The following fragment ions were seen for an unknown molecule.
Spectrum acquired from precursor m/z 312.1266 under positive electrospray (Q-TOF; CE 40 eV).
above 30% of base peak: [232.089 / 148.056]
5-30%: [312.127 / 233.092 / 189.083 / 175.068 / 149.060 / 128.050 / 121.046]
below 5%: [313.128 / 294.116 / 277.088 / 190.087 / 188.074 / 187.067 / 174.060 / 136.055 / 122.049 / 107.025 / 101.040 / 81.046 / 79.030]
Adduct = [M+H]+
Neutral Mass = 311.1182
Precursor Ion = C16H15FN5O+
Fragments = 232.089 C12H11FN3O+; 189.083 C11H10FN2+; 175.068 C10H8FN2+; 107.025 C5H3N2O+
Formula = C16H14FN5O
Rdbe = 12
Groups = amide, benzene ring, imidazole, aryl fluoride
Smiles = Cc1nccn1-c1ccc(F)cc1CNC(=O)c1cnccn1
Name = N-{[5-fluoro-2-(2-methyl-1H-imidazol-1-yl)phenyl]methyl}pyrazine-2-carboxamide
